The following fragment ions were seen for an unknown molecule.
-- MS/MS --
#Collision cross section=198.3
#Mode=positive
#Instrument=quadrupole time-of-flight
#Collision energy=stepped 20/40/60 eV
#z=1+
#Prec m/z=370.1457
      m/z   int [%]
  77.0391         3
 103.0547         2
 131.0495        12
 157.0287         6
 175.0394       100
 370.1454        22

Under [M+H]+, neutral M equals 370.1457 - 1.0073 = 369.1384 Da.
83 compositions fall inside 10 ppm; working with C21H20FNO4 (+2.1 ppm; RDBE 12).
Major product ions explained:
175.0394 C10H7O3+, loss of C11H14FNO
157.0287 C10H5O2+, loss of C11H16FNO2
131.0495 C9H7O+, loss of C12H14FNO3
Structural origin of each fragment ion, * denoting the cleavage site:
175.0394 *Cc1ccc2oc(C(=O)O)cc2c1
157.0287 *Cc1ccc2oc(C(*)=O)cc2c1
131.0495 *Cc1ccc2oc(*)cc2c1
Answer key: 5-{[4-(4-fluorophenoxy)piperidin-1-yl]methyl}-1-benzofuran-2-carboxylic acid (C21H20FNO4); SMILES O=C(O)c1cc2cc(CN3CCC(Oc4ccc(F)cc4)CC3)ccc2o1
